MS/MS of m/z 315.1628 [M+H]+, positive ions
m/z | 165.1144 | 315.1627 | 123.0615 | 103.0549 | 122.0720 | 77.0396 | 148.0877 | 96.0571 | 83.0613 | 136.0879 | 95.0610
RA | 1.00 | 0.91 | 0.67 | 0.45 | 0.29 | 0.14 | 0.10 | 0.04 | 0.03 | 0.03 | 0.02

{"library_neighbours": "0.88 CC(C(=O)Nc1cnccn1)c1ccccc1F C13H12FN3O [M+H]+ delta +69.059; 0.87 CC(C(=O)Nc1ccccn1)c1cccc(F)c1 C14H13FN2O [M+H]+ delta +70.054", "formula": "C17H19FN4O", "precursor_ion": "C17H20FN4O+", "fragments": "123.0615 C8H8F+", "smiles": "CC(C(=O)N1CCN(c2cccnn2)CC1)c1ccccc1F", "name": "2-(2-fluorophenyl)-1-[4-(pyridazin-3-yl)piperazin-1-yl]propan-1-one", "instrument": "Bruker timsTOF Pro 2", "collision_energy": "stepped 20/40/60 eV", "ccs": "169.3"}
